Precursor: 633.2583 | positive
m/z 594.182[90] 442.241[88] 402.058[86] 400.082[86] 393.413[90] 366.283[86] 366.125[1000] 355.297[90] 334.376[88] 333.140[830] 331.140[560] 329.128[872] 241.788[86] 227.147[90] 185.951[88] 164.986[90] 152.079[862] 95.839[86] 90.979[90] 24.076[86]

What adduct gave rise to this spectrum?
[2M+Na]+
Neutral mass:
305.1340
Molecular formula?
C16H17F2N3O
What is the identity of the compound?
2-(3,4-difluorophenyl)-1-[2-(1H-pyrazol-4-yl)piperidin-1-yl]ethan-1-one
Candidate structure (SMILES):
O=C(Cc1ccc(F)c(F)c1)N1CCCCC1c1cn[nH]c1
MS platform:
Bruker timsTOF Pro 2
CE:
60 eV
CCS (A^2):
279.6
